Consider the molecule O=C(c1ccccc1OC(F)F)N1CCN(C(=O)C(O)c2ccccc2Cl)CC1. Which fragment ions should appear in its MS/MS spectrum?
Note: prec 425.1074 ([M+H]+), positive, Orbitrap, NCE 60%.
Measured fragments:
  mz:70.065 int:2 <C4H8N+>
  mz:113.040 int:5
  mz:115.067 int:3
  mz:121.028 int:7 <C7H5O2+>
  mz:123.024 int:59 <C7H4FO+>
  mz:123.035 int:9
  mz:125.015 int:6 <C7H6Cl+>
  mz:171.025 int:100 <C8H5F2O2+>
  mz:240.083 int:13 <C12H12F2NO2+>
